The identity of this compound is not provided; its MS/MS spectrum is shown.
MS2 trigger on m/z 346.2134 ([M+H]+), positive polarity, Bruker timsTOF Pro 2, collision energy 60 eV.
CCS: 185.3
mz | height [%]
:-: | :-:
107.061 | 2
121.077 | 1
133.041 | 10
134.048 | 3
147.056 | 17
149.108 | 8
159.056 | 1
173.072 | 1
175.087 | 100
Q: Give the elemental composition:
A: C19H27N3O3
Q: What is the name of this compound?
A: 3-({1,8-dioxaspiro[4.5]decan-2-yl}methyl)-1-(5,6,7,8-tetrahydroquinolin-3-yl)urea
Q: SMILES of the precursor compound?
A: O=C(NCC1CCC2(CCOCC2)O1)Nc1cnc2c(c1)CCCC2
